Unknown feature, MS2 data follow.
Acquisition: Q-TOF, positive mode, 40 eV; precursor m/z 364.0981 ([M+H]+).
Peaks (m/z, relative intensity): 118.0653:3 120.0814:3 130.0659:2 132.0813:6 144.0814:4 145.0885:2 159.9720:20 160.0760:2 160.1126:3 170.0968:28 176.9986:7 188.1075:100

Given [M+H]+, one obtains M = 364.0981 - 1.0073 = 363.0908 Da.
Accurate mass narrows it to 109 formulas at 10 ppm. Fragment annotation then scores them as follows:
C12H16F2N5O4P +0.1 ppm, 100%
C18H19Cl2N3O +0.8 ppm, 100%
C17H19ClN3O2P +1.3 ppm, 100%
C16H15ClFN5O2 +2.7 ppm, 100%
Coverage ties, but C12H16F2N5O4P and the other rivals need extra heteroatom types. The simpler C18H19Cl2N3O is right (+0.8 ppm; RDBE 10).
Assigned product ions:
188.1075 C12H14NO+, loss of C6H6Cl2N2
176.9986 C6H7Cl2N2+, loss of C12H13NO
170.0968 C12H12N+, loss of C6H8Cl2N2O
159.9720 C6H4Cl2N+, loss of C12H16N2O
132.0813 C9H10N+, loss of C9H10Cl2N2O
Answer: C18H19Cl2N3O, c1ccc(C(C)NCc2ncc(Cl)cc2Cl)cc1N1CCCC1=O
